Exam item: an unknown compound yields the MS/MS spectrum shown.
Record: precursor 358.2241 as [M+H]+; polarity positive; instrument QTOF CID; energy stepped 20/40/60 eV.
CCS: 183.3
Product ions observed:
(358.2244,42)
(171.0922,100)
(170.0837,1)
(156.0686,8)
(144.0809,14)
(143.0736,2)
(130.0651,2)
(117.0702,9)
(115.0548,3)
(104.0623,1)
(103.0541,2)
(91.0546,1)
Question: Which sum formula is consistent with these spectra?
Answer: C19H27N5O2
Question: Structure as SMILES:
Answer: Cc1cc(-n2ccnc2)ccc1CN1CCOC(CN(C)CC(N)=O)C1
